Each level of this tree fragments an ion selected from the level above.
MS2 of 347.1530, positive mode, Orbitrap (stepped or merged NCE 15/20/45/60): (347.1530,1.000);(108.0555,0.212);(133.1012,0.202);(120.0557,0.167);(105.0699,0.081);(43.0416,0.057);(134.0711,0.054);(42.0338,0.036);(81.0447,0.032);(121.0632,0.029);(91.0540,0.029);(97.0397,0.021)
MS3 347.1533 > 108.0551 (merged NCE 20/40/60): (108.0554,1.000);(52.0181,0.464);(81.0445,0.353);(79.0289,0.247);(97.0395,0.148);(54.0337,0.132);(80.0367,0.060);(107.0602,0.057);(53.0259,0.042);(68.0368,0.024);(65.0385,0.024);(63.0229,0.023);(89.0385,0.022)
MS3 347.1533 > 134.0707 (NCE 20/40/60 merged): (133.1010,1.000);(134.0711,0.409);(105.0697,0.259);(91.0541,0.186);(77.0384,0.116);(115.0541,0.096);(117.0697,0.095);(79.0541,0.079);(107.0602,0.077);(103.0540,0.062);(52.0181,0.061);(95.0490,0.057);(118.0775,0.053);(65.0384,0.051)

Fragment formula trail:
C17H23N4O2S+ -(C12H17NO2S)-> C5H6N3+
C17H23N4O2S+ -(C10H15NO2S)-> C7H8N3+
1. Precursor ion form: [M+H]+
2. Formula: C17H22N4O2S
3. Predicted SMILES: Cc1cc(C)c(C)c(S(=O)(=O)NC2CN(c3cnccn3)C2)c1C
4. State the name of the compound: 2,3,5,6-tetramethyl-N-[1-(pyrazin-2-yl)azetidin-3-yl]benzene-1-sulfonamide
